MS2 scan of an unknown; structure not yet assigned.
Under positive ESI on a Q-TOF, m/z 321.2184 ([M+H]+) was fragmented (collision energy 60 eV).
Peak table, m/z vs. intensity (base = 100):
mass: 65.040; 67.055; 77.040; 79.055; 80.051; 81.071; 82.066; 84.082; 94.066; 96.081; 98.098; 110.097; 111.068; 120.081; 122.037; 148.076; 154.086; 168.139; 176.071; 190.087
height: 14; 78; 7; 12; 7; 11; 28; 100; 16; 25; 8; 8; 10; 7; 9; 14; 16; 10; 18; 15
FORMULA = C18H28N2O3
SMILES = COc1cc(NC2CCN(CC3(O)CCC3)CC2)cc(OC)c1
NAME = 1-({4-[(3,5-dimethoxyphenyl)amino]piperidin-1-yl}methyl)cyclobutan-1-ol
